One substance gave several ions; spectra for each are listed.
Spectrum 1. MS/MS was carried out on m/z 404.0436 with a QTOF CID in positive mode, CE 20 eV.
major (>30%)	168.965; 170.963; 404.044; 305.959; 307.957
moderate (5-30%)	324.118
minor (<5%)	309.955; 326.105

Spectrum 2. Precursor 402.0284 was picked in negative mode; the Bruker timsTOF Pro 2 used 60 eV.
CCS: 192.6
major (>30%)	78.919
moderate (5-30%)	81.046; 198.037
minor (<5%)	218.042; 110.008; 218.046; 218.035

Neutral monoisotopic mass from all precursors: 403.0363 from 404.0436 as [M+H]+, 403.0357 from 402.0284 as [M-H]-.
- Provide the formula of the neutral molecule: C18H18BrN3OS
- Product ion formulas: from the [M+H]+ precursor, 324.118 C18H18N3OS+, 305.959 C13H9BrNOS+, 168.965 C7H6Br+
- Structure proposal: N(CC(C)(C)C#N)C(=O)c1cccnc1SCc1ccc(Br)cc1
